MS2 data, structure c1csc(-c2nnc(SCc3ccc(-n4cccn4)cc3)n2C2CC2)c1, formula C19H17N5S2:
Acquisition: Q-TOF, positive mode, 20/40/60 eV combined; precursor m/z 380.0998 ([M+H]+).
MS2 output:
103.0545 4
127.0546 3
128.0618 8
130.0656 10
157.0766 100 C10H9N2+
CCS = 186.9
